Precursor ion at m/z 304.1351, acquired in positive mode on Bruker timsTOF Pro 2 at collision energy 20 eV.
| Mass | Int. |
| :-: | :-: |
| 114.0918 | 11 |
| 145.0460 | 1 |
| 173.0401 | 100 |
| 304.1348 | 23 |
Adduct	[M+H]+
Formula	C17H18FNO3
Groups	amide, alcohol, methoxy, benzene ring, pyrrolidine, aryl fluoride
Smiles	COC1CC(CO)N(C(=O)c2ccc(F)c3ccccc23)C1
